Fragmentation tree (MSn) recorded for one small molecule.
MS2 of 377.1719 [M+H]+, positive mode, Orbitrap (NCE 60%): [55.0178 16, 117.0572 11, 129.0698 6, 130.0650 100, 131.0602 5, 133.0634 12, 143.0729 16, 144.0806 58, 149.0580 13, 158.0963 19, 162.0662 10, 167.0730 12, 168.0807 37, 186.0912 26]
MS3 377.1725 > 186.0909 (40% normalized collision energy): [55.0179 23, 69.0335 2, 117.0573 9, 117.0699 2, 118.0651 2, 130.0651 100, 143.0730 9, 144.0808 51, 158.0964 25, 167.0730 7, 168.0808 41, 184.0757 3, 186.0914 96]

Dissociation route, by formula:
C20H21N6O2+ -(C8H9N5O)-> C12H12NO+
Formula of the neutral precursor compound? C20H20N6O2
Translate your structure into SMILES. COc1ccc(NC(=O)CCCc2c[nH]c3ccccc23)cc1-n1cnnn1
